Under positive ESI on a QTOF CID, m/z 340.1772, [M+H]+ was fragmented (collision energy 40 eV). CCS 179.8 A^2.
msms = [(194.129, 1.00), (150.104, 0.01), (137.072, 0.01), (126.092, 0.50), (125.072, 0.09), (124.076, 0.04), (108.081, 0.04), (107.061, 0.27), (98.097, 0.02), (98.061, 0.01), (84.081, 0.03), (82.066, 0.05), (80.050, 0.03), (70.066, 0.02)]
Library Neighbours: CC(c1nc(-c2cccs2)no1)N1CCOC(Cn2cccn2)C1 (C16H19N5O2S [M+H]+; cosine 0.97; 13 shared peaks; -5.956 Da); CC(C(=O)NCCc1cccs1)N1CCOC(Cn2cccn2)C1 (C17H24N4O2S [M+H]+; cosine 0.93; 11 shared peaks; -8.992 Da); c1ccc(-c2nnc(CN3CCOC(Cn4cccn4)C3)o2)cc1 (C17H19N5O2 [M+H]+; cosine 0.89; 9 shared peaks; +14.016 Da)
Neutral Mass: 339.1695
Formula: C18H21N5O2
Fragments: 194.129 C10H16N3O+; 126.092 C7H12NO+; 125.072 C6H9N2O+; 107.061 C6H7N2+; 82.066 C5H8N+
Smiles: CC(c1nc(-c2ccccc2)no1)N1CCOC(Cn2cccn2)C1
Name: 4-[1-(3-phenyl-1,2,4-oxadiazol-5-yl)ethyl]-2-[(1H-pyrazol-1-yl)methyl]morpholine
